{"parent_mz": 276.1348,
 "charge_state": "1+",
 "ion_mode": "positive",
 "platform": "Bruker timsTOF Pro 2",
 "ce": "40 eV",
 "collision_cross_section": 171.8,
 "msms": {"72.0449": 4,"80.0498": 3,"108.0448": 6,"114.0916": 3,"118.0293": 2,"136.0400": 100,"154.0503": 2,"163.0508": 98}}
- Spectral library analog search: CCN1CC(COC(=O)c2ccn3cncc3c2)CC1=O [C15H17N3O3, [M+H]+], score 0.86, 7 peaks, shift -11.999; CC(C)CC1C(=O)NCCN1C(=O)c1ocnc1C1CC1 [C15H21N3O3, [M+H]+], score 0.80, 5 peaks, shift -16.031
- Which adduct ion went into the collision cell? [M+H]+
- Possible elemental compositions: C14H17N3O3 (+1.9 ppm), C13H22ClNO3 (-4.7 ppm), C10H21F3NO2P (+4.8 ppm), C8H19F2N3O5 (-6.4 ppm); 16 CHNOPSFCl formulas within 10 ppm
- Proposed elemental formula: C14H17N3O3
- Major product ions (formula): 163.0508 C8H7N2O2+, 114.0916 C6H12NO+, 80.0498 C5H6N+, 72.0449 C3H6NO+
- Deduced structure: CC(C)NC(=O)CCOC(=O)c1ccn2cncc2c1
